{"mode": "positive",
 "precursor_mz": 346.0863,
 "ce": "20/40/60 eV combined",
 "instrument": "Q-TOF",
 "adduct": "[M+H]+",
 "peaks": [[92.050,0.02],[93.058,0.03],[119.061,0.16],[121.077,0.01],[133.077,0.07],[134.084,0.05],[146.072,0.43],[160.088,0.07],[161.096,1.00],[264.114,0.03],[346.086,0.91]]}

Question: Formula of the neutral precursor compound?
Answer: C16H15N3O4S
Question: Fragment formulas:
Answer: 160.088 C9H10N3+, 146.072 C8H8N3+, 133.077 C8H9N2+
Question: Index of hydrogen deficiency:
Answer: 11
Question: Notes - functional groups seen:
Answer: carboxylic acid; aniline nitrogen; sulfonamide; benzene ring; pyrazole
Question: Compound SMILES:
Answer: Cc1c2ccc(NS(=O)(=O)c3ccc(C(=O)O)cc3)cc2nn1C
